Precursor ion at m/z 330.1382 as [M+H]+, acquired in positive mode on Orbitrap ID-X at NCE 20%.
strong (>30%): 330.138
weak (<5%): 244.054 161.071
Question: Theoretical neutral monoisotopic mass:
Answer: 329.1310
Question: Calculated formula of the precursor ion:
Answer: C16H20N5OS+
Question: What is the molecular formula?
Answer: C16H19N5OS
Question: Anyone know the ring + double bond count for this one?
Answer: 10
Question: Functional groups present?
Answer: benzene ring; piperazine
Question: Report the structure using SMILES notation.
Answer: o1c(N2CCN(c3nc(C(C)C)ns3)CC2)nc2ccccc12
